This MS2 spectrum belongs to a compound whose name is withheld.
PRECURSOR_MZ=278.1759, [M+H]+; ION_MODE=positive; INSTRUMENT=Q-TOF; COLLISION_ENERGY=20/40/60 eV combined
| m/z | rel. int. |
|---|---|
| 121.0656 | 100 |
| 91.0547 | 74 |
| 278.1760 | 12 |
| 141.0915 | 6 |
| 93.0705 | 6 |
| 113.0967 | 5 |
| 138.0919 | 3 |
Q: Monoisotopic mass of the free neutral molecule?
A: 277.1678
Q: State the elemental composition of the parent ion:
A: C16H24NO3+
Q: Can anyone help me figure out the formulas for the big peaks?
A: 141.0915 C8H13O2+; 121.0656 C8H9O+; 113.0967 C7H13O+; 93.0705 C7H9+; 91.0547 C7H7+
Q: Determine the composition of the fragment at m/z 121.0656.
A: C8H9O+
Q: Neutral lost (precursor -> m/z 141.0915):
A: C8H11NO
Q: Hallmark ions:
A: 91.0547 = benzyl/tropylium
Q: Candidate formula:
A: C16H23NO3
Q: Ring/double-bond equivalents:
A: 6
Q: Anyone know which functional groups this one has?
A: amide, methoxy, benzene ring
Q: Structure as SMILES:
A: CCC1OCCCC1C(=O)NCc1ccccc1OC
